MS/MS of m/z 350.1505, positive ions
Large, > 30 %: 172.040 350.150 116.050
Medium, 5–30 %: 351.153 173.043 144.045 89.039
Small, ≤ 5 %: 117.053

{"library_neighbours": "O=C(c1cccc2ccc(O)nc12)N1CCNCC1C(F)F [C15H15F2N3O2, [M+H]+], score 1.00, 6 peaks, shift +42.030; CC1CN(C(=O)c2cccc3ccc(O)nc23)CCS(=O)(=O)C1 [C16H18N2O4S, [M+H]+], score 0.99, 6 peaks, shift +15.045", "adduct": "[M+H]+", "neutral_mass": "349.1426", "formula": "C20H19N3O3", "fragments": "172.040 C10H6NO2+; 144.045 C9H6NO+; 116.050 C8H6N+", "rdbe": "13", "smiles": "c12nc(O)ccc1cccc2C(=O)N1CCC(OCc2ccncc2)C1", "instrument": "Bruker timsTOF Pro 2", "collision_energy": "20/40/60 eV combined", "ccs": "170.9"}
